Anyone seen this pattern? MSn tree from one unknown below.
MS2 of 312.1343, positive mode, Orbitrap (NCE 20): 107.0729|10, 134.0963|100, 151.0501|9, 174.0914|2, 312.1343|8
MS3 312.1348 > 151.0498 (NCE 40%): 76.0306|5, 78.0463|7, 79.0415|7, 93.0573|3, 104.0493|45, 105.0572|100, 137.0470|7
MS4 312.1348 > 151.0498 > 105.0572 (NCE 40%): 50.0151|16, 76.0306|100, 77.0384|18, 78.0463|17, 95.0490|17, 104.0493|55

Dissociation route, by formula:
C17H18N3O3+ -(C10H11NO)-> C7H7N2O2+ -(NO2)-> C7H7N+
{"adduct": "[M+H]+", "formula": "C17H17N3O3", "smiles": "Cc1cccc(NC2CCN(c3cccc([N+](=O)[O-])c3)C2=O)c1"}
